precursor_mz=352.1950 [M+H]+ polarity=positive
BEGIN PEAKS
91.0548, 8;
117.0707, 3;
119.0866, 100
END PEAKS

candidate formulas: C19H27ClFN3 (-0.1 ppm), C19H29NO3S (+2.6 ppm), C10H26N9O3P (-5.4 ppm), C16H33NO3S2 (-7.0 ppm), C14H27F2N5OS (-7.7 ppm); 31 CHNOPSFCl formulas within 10 ppm
formula: C19H29NO3S
precursor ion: C19H30NO3S+
diagnostic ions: 91.0548 = benzyl/tropylium
smiles: Cc1ccc(C)c(CS(=O)(=O)C(C)C(=O)NC2CCC(C)CC2)c1
instrument: Bruker timsTOF Pro 2
collision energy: 40 eV
ccs: 182.3
